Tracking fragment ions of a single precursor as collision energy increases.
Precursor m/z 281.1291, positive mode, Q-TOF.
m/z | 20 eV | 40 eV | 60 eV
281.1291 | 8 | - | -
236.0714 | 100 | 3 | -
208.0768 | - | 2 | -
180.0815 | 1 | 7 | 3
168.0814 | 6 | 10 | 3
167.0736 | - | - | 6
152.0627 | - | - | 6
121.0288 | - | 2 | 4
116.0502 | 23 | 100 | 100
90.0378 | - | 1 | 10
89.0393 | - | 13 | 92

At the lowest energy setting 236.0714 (C15H10NO2+) is the base peak; at the highest, 116.0502 (C8H6N+) is.
Adduct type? [M+H]+
Fragment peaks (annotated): 236.0714 C15H10NO2+; 116.0502 C8H6N+; 89.0393 C7H5+
Which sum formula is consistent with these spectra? C17H16N2O2
Canonical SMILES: CN(C)C(=O)c1ccccc1OCc1ccccc1C#N
